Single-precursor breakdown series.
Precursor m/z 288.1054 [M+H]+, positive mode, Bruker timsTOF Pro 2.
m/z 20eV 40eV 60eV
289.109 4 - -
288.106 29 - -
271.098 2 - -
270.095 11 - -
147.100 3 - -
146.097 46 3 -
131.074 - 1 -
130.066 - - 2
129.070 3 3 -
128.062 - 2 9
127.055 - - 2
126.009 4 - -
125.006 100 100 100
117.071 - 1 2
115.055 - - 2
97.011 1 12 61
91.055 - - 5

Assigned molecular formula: C16H17NO2S
Report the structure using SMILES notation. Cc1cscc1C(=O)N1CCc2ccccc2C1CO
